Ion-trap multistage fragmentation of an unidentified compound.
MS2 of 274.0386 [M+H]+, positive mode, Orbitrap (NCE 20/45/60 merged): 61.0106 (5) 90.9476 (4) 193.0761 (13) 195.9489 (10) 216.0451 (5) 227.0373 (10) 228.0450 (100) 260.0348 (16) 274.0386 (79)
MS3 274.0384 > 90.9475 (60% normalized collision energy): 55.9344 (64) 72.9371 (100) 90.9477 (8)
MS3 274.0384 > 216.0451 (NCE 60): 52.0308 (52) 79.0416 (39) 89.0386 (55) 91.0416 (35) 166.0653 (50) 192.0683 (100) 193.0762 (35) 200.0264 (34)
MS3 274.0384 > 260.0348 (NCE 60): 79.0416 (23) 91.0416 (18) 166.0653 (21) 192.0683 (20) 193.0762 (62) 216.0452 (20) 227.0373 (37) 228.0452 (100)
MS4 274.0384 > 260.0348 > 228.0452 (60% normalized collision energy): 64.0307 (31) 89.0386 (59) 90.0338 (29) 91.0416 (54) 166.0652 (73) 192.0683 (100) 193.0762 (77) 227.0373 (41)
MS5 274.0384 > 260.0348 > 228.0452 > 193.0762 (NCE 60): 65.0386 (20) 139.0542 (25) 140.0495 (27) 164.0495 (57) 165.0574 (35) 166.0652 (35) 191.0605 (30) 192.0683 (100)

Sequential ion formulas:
C13H9ClN3O2+ -(N)-> C13H9ClN2O2+ -(O2)-> C13H9ClN2+ -(Cl)-> C13H9N2+
Question: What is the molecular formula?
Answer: C13H8ClN3O2
Question: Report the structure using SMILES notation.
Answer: O=[N+]([O-])c1ccc2nc(-c3ccc(Cl)cc3)[nH]c2c1
